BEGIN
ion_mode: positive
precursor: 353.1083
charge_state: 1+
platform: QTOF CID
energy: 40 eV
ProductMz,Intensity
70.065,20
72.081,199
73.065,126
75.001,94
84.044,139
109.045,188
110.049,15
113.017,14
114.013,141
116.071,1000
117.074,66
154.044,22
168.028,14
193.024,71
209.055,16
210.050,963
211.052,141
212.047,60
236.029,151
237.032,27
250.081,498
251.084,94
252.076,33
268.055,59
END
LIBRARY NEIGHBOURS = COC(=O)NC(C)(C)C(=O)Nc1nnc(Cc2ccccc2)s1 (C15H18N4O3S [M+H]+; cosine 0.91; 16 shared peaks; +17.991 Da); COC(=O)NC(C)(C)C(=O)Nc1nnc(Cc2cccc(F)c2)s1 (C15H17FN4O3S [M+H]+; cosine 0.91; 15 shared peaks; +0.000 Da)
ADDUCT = [M+H]+
FORMULA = C15H17FN4O3S
FRAGMENTS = 250.081 C12H13FN3S+, 210.050 C9H9FN3S+, 116.071 C5H10NO2+
DIAGNOSTIC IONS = 109.045 = fluorobenzyl
GROUPS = amide, methoxy, carbamate, benzene ring, aryl fluoride
SMILES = COC(=O)NC(C)(C)C(=O)Nc1nnc(Cc2ccc(F)cc2)s1
